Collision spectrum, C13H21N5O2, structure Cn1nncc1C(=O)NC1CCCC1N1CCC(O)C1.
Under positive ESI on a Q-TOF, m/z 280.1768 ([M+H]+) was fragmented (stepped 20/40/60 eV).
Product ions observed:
[
#1 67.054|7
#2 69.045|5
#3 82.029|27
#4 84.081|13
#5 88.076|15
#6 96.081|8
#7 97.040|5
#8 99.056|8
#9 126.092|7
#10 127.062|6
#11 136.113|6
#12 137.107|6
#13 152.107|6
#14 154.123|27
#15 165.103|14
#16 193.109|47
#17 197.129|8
#18 280.177|100
]
